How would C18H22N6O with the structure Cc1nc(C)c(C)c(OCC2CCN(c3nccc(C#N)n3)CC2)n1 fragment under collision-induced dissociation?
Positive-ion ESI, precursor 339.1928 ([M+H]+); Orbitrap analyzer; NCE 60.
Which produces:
    55.054=3
    69.070=13
    79.054=2
    81.070=6
    98.060=5
    121.051=3
    133.051=51
    139.086=15
    147.066=26
    159.066=11
    173.082=17
    201.113=100
